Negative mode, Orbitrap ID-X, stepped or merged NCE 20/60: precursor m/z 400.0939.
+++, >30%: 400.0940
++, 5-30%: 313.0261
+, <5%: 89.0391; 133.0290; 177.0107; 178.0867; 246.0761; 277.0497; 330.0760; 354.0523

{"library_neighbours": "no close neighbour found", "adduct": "[M-H]-", "formula": "C21H20ClNO5", "class": "Phenylpropanoids and polyketides > Flavonoids > Flavones", "smiles": "c1(O)cc(O)c(C2CCN(C)C2CO)c2oc(-c3ccccc3Cl)cc(=O)c12", "name": "riviciclib"}
